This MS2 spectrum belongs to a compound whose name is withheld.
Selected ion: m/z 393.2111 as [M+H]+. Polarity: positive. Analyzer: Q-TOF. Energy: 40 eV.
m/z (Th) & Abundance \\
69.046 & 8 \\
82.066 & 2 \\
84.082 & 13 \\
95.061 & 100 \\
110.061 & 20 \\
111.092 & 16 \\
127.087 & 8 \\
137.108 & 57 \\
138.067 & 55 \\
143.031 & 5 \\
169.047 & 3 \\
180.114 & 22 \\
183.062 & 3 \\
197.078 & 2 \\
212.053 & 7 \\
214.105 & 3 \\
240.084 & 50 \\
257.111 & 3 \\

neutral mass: 392.2024
precursor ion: C20H27F2N4O2+
fragments: 240.084 C12H12F2NO2+, 214.105 C11H14F2NO+, 212.053 C10H8F2NO2+, 143.031 C7H5F2O+, 127.087 C6H11N2O+, 111.092 C6H11N2+, 84.082 C5H10N+, 69.046 C3H5N2+
diagnostic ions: 84.082 = tetrahydropyridinium (piperidine type)
formula: C20H26F2N4O2
groups: urea; benzene ring; piperidine; pyrazole; aryl fluoride
smiles: CC(NC(=O)N1CCC(Oc2ccc(F)cc2F)CC1)c1cnn(C(C)C)c1
